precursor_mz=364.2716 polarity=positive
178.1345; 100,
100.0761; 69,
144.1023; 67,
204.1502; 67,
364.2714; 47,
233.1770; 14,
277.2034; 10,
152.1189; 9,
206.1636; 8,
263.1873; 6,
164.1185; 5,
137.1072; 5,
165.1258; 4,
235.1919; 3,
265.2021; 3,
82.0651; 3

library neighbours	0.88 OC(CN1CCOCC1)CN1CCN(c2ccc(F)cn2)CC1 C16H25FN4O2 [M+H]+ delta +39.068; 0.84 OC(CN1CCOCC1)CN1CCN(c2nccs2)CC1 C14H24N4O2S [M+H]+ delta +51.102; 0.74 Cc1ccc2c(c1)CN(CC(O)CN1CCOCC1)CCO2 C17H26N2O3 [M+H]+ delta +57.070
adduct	[M+H]+
formula	C19H33N5O2
fragments	233.1770 C13H21N4+; 204.1502 C12H18N3+; 178.1345 C10H16N3+; 144.1023 C7H14NO2+; 100.0761 C5H10NO+
smiles	Cc1cc(N2CCN(CC(O)CN3CCOCC3)CC2)nc(C(C)C)n1
instrument	Bruker timsTOF Pro 2
collision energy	40 eV
ccs	205.5
